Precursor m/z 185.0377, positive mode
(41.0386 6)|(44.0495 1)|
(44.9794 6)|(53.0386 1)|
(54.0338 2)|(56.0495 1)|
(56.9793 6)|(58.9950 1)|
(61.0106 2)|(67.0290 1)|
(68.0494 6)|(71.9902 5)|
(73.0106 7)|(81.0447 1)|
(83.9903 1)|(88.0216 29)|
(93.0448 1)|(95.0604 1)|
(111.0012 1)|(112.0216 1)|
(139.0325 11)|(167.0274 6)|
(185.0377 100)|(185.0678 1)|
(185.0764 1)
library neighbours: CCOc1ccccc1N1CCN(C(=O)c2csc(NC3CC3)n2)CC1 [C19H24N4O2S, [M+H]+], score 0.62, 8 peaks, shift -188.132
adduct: [M+H]+
formula: C7H8N2O2S
smiles: O=C(O)c1csc(NC2CC2)n1
instrument: Orbitrap ID-X, MSn scans merged into one pseudo-MS2
collision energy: NCE 15/20/40/60 merged
